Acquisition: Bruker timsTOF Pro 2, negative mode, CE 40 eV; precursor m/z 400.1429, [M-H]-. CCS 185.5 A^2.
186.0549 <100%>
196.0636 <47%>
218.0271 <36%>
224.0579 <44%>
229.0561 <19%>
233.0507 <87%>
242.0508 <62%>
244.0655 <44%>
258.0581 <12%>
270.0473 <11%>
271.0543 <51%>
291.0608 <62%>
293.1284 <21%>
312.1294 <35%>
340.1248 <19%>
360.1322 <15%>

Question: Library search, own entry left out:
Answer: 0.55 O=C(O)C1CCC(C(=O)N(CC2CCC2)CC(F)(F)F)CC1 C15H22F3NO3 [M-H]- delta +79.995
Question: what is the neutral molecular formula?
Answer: C17H22F3N5OS
Question: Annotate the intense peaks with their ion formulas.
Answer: 360.1322 C17H19FN5OS-, 340.1248 C17H18N5OS-, 244.0655 C11H10N5S-, 242.0508 C11H8N5S-, 233.0507 C10H9N4OS-
Question: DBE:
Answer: 8
Question: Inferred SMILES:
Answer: CSc1nc2nc(C)c(CC(=O)N(CC(F)(F)F)C(C)C3CC3)c(C)n2n1
